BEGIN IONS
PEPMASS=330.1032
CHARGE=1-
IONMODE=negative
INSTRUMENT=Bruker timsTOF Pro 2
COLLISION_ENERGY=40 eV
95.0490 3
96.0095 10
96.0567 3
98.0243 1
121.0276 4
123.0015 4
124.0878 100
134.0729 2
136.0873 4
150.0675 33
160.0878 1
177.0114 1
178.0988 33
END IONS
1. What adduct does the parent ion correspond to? [M-H]-
2. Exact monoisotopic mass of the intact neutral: 331.1103
3. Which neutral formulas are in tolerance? C16H23Cl2NO2 (-0.3 ppm), C15H17N5O2S (+0.5 ppm), C14H19ClFN3O3 (+1.7 ppm), C12H18ClF4N3O (+9.1 ppm); 57 CHNOPSFCl formulas within 10 ppm
4. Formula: C15H17N5O2S
5. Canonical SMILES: CCCc1cc(NC(=O)CCc2nc(-c3ccsc3)no2)n[nH]1
